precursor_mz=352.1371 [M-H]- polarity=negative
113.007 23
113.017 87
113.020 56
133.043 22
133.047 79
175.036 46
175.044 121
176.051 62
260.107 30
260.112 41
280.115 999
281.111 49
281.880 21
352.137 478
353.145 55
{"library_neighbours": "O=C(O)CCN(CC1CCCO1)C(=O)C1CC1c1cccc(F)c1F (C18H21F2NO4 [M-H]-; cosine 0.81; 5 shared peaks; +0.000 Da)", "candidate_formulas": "C18H21F2NO4 (+1.4 ppm), C14H23N7S2 (-3.6 ppm), C19H22F3NS (+5.3 ppm), C11H24N5O6P (-5.8 ppm), C15H21FN5O2P (+7.6 ppm); 58 CHNOPSFCl formulas within 10 ppm", "formula": "C18H21F2NO4", "fragments": "280.115 C15H16F2NO2-; 175.044 C10H6FNO-; 113.020 C6H3F2-", "smiles": "c1cc(F)c(C2CC2C(=O)N(CCC(=O)O)CC2CCCO2)c(F)c1", "name": "3-{1-[2-(2,6-difluorophenyl)cyclopropyl]-N-[(oxolan-2-yl)methyl]formamido}propanoic acid", "instrument": "Bruker timsTOF Pro 2", "collision_energy": "stepped 20/40/60 eV", "ccs": "193.5"}
